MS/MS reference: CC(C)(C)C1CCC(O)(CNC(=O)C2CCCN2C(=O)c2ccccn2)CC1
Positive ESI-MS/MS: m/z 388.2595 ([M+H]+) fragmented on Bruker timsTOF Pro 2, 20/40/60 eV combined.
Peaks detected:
S above 30% of base peak: 175.088, 203.082
M 5-30%: 78.035, 106.030, 370.250
Collision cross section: 201.7
